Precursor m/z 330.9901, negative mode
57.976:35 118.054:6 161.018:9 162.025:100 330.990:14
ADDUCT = [M-H]-
FORMULA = C15H13BrN2S
FRAGMENTS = 162.025 C8H6N2S-; 161.018 C8H5N2S-; 118.054 C7H6N2-
SMILES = Cc1ccc2nc(SCc3ccc(Br)cc3)[nH]c2c1
INSTRUMENT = Orbitrap ID-X, MSn scans merged into one pseudo-MS2
COLLISION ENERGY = NCE 20/30/40/45/60 merged
